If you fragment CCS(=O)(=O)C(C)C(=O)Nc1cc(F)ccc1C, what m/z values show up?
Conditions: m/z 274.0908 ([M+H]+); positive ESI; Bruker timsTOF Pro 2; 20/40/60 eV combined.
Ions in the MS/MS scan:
MEDIUM [5–30 %]	109.046,111.048,152.052,162.072,163.079,181.090,256.081,274.091
LARGE [> 30 %]	77.006,124.056,126.072,149.027
Collision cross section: 156.0
